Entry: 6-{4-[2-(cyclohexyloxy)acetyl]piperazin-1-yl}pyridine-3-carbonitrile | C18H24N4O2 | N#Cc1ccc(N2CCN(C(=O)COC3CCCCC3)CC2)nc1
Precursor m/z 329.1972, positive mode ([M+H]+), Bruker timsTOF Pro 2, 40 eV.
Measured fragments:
strong (>30%): 146.072 [C8H8N3+] 189.115 [C10H13N4+]
medium (5-30%): 102.055 [C4H8NO2+] 172.088 [C10H10N3+] 187.098 [C10H11N4+] 247.119 [C12H15N4O2+]
weak (<5%): 83.085 [C6H11+] 199.098 [C11H11N4+]
